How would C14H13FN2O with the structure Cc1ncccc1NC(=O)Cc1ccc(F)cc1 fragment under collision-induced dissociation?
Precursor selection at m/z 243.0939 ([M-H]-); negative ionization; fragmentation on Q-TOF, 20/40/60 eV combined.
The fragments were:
mass=107.0618;height=55 C6H7N2-
mass=109.0462;height=1000 C7H6F-
mass=133.0409;height=24 C7H5N2O-
mass=135.0253;height=113 C8H4FO-
mass=243.0945;height=628 C14H12FN2O-
Collision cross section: 156.2
